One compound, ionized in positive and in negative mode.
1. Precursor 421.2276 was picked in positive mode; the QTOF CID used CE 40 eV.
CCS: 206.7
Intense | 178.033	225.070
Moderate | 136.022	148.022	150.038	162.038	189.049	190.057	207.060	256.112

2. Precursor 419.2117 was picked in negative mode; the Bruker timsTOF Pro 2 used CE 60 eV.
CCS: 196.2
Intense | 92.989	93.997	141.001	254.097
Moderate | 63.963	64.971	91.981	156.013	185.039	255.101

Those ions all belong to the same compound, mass 420.2203 from 421.2276 as [M+H]+, 420.2190 from 419.2117 as [M-H]-.
Question: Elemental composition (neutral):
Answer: C21H32N4O3S
Question: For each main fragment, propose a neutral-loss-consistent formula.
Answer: from the [M-H]- precursor, 185.039 C7H9N2O2S-; 141.001 C6H5O2S-; 93.997 CH4NO2S-; 92.989 CH3NO2S-; 64.971 HO2S-
Question: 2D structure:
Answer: CNS(=O)(=O)c1ccccc1N1CCN(C(=O)NCCC2CC3CCC2C3)CC1
